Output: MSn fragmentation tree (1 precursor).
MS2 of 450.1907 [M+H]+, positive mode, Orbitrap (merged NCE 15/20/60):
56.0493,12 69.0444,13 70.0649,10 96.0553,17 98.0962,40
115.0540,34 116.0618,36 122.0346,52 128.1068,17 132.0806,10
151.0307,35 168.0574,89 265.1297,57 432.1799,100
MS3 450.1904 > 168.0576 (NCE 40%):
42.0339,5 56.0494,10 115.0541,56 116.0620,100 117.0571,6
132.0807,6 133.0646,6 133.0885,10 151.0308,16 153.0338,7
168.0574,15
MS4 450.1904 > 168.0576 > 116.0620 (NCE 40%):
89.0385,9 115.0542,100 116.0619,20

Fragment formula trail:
C21H29ClN5O4+ -(C12H18N4O4)-> C9H11ClN+ -(ClH3N)-> C9H8+
Q: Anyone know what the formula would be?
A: C21H28ClN5O4
Q: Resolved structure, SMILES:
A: CC1CN(C(=O)Cn2cc(NC(=O)NCC(C)(O)c3cccc(Cl)c3)cn2)CC(C)O1
